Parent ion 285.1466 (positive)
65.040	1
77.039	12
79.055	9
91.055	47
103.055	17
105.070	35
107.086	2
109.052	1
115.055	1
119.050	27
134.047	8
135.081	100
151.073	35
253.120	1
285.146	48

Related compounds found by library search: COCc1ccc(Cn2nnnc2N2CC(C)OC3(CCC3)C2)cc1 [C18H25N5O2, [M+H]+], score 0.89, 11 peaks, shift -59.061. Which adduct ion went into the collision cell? [M+H]+. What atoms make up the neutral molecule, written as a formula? C14H16N6O. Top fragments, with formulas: 151.073 C5H7N6+; 135.081 C9H11O+; 119.050 C8H7O+; 105.070 C8H9+; 91.055 C7H7+. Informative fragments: 91.055 = benzyl/tropylium; 77.039 = phenyl. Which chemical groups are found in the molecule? methoxy; benzene ring; imidazole; pyrimidine. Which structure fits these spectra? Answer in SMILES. O(C)Cc1ccc(CNc2nc(N)nc3nc[nH]c23)cc1. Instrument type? Bruker timsTOF Pro 2. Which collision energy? stepped 20/40/60 eV. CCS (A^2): 169.9.
